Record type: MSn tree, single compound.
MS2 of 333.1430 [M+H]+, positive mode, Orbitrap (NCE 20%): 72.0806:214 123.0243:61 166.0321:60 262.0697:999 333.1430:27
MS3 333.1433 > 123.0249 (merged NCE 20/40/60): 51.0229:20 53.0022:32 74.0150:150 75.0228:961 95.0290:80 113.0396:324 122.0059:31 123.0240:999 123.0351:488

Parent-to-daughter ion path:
C18H22FN2OS+ -(C11H18N2S)-> C7H4FO+
Question: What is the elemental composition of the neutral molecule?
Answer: C18H21FN2OS
Question: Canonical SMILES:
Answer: Cc1sc(NC(=O)c2ccccc2F)c(CN2CCCC2)c1C
